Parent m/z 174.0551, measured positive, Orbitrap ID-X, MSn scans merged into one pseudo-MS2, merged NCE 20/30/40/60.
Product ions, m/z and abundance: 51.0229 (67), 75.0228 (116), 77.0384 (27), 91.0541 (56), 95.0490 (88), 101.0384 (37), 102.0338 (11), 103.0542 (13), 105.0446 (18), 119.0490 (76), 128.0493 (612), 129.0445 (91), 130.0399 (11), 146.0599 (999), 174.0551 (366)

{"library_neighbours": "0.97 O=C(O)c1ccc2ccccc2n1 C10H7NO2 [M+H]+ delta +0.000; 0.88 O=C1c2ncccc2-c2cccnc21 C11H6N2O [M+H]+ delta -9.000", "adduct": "[M+H]+", "formula": "C10H7NO2", "fragments": "146.0599 C9H8NO+; 128.0493 C9H6N+", "neutral_losses": "CO (carbon monoxide) to 146.0599; CH2O2 (formic acid (or H2O + CO)) to 128.0493", "name": "Isoquinoline-1-carboxylic acid", "smiles": "O=C(O)c1nccc2ccccc12"}
